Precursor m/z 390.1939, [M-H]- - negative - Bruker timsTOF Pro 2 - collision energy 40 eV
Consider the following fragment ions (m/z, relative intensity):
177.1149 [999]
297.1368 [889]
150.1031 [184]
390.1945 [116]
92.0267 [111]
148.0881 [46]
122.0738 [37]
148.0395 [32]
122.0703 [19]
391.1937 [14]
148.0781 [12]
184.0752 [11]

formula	C22H25N5O2
smiles	CCc1nc(C2CCN(C(=O)c3cccc(OCc4cccnc4)c3)CC2)n[nH]1
